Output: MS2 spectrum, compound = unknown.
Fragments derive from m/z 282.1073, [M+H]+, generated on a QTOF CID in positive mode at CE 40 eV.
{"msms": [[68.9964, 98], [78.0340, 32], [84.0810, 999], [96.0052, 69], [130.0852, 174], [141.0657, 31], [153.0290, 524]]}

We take [M+H]+, so the intact neutral weighs 282.1073 - 1.0073 = 281.1000 Da.
Formula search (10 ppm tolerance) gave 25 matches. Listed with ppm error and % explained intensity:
C11H18F2NO3P +2.8 ppm, 96%
C10H17F2N3O2S -3.3 ppm, 100%
C12H15N3O5 -4.1 ppm, 100%
C11H21FNO2PS -5.1 ppm, 98%
C10H20NO6P -10.0 ppm, 98%
Tie-break: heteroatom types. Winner C12H15N3O5 (-4.1 ppm, RDBE 7); runner-up C10H17F2N3O2S needs more element kinds.
Identify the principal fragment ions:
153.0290 C6H5N2O3+, loss of C6H11NO2
130.0852 C6H12NO2+, loss of C6H4N2O3
84.0810 C5H10N+, loss of C7H6N2O5
78.0340 C5H4N+, loss of C7H12N2O5
68.9964 C3HO2+, loss of C9H15N3O3
Solution: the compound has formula C12H15N3O5 and SMILES CC(C(=O)O)N(C(=O)c1c[nH]c(=O)n(C)c1=O)C1CC1.
